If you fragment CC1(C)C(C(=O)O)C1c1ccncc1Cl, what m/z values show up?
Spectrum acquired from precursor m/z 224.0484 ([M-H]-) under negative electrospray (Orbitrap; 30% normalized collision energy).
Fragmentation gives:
m/z | int
180.0583 | 999
138.0112 | 789
224.0483 | 613
144.0815 | 396
111.9955 | 197
